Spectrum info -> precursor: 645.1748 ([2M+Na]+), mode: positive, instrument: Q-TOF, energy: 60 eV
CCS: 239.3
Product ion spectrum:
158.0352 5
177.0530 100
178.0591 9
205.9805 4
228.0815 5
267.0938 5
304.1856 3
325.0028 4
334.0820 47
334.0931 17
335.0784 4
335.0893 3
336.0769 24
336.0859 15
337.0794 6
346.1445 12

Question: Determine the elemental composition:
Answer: C15H18ClNO4
Question: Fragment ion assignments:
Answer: 177.0530 C8H10NaO3+
Question: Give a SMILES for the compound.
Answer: N(C(=O)CC1(C(=O)O)CCCC1)c1cc(Cl)ccc1OC
